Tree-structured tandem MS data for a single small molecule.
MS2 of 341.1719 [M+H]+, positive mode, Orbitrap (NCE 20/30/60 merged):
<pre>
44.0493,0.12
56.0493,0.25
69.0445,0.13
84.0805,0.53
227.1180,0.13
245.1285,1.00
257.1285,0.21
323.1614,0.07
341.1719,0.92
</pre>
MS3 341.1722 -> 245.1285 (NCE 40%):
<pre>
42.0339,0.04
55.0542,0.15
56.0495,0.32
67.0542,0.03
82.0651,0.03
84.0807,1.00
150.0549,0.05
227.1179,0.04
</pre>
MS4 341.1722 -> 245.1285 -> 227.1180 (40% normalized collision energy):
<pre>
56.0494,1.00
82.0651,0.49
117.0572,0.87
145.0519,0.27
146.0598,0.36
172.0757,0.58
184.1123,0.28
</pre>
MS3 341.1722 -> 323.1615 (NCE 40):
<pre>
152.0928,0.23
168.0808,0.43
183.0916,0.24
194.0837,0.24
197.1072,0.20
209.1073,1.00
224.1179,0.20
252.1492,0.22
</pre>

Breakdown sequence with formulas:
C17H21N6O2+ -(C3H4N4)-> C14H17N2O2+ -(H2O)-> C14H15N2O+
C17H21N6O2+ -(H2O)-> C17H19N6O+
Formula: C17H20N6O2
Smiles: Cn1nnc(CN2CCC(c3c[nH]c4ccc(C(=O)O)cc34)CC2)n1
